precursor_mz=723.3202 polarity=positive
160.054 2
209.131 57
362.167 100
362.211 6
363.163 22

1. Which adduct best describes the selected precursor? [2M+H]+
2. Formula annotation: C19H24ClN3O2
3. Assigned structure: CCC(CC)c1cc(C(=O)N2CCNC(c3ccccc3Cl)C2)on1
4. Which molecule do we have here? 3-(2-chlorophenyl)-1-[3-(pentan-3-yl)-1,2-oxazole-5-carbonyl]piperazine
5. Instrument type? Bruker timsTOF Pro 2
6. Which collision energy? 40 eV
7. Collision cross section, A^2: 279.5
